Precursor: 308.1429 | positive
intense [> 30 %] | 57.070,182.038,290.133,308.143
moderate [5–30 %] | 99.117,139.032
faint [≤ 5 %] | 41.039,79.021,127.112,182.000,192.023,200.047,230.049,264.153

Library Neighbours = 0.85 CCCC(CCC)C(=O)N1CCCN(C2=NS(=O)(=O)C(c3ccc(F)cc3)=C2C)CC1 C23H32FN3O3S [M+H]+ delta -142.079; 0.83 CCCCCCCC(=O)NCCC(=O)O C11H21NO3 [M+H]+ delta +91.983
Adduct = [M+H]+
Candidate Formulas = C15H21N3O2S (+0.6 ppm), C12H19F2N3O4 (+4.1 ppm), C13H26NO3PS (-4.8 ppm); 15 CHNOPSFCl formulas within 5 ppm
Formula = C15H21N3O2S
Smiles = CCCC(CCC)C(=O)Nc1c(C)nc2sccn2c1=O
Instrument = Orbitrap ID-X
Collision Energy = 20% (normalized)
